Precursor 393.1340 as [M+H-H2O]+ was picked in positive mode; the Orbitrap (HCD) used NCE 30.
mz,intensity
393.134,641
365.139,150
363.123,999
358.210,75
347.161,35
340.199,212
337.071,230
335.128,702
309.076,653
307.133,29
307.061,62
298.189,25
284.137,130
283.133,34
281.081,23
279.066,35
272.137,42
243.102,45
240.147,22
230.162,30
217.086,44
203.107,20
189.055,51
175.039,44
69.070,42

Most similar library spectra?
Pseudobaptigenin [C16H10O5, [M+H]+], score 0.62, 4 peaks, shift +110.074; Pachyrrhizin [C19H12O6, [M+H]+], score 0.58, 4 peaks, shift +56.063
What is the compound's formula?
C23H22O7
The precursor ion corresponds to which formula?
C23H21O6+
What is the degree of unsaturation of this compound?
13
Chemical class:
Phenylpropanoids and polyketides > Isoflavonoids > Rotenoids
Biosynthetic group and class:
Shikimates and Phenylpropanoids / Isoflavonoids
Annotated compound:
Usararotenoid C
Structure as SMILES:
COc1ccc2c(c1CC=C(C)C)OC1COc3cc4c(cc3C1(O)C2=O)OCO4
Found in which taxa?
Millettia usaramensis
